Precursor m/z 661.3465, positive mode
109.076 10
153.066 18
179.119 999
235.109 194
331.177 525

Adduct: [2M+H]+
Neutral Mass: 330.1692
Formula: C17H22N4O3
Precursor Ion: C34H45N8O6+
Fragments: 331.177 C17H23N4O3+; 235.109 C12H15N2O3+; 179.119 C10H15N2O+
Smiles: c1(=O)cc(C(=O)NC2CCCOC2c2cnn(CC)c2)ccn1C
Instrument: Bruker timsTOF Pro 2
Collision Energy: 40 eV
Ccs: 247.3
